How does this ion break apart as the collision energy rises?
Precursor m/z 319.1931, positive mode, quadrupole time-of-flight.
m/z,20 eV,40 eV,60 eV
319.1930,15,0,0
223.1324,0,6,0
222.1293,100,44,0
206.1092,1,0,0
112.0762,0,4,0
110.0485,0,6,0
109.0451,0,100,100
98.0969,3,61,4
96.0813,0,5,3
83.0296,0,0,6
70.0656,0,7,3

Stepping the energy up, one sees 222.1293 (C13H17FNO+) lose its lead to 109.0451 (C7H6F+).
The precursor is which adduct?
[M+H]+
Which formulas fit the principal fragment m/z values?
222.1293 C13H17FNO+; 109.0451 C7H6F+; 98.0969 C6H12N+
What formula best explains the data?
C17H23FN4O
Assigned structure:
c1cccc(COC2CCCN(Cc3nnc(C)n3C)C2)c1F
